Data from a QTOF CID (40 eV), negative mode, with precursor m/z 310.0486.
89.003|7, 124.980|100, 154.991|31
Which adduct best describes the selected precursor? [M-H]-. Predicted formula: C14H14ClNO5. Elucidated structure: O=C(O)C1CCCN(C(=O)c2cc(Cl)c3c(c2)OCO3)C1. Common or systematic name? 1-(7-chloro-1,3-dioxaindane-5-carbonyl)piperidine-3-carboxylic acid.
